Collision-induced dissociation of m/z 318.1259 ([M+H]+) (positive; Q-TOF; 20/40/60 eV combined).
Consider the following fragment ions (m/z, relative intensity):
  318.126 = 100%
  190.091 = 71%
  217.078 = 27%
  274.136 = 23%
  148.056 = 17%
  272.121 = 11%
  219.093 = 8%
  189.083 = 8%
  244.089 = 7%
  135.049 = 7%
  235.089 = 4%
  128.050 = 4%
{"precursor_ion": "C16H17FN3O3+", "fragments": "274.136 C15H17FN3O+; 272.121 C15H15FN3O+; 244.089 C13H11FN3O+; 219.093 C12H12FN2O+; 217.078 C12H10FN2O+; 190.091 C11H11FN2+; 189.083 C11H10FN2+; 148.056 C9H7FN+", "neutral_losses": "CO2 (carbon dioxide) to 274.136; CH2O2 (formic acid (or H2O + CO)) to 272.121; C3H6O2 (C3H6O2 (methyl acetate or propionic acid)) to 244.089", "formula": "C16H16FN3O3", "groups": "carboxylic acid; amide; benzene ring; pyrazole; aryl fluoride", "smiles": "Cc1cc(C)n(-c2ccc(C(=O)NC3(C(=O)O)CC3)cc2F)n1", "name": "1-[4-(3,5-dimethyl-1H-pyrazol-1-yl)-3-fluorobenzamido]cyclopropane-1-carboxylic acid"}
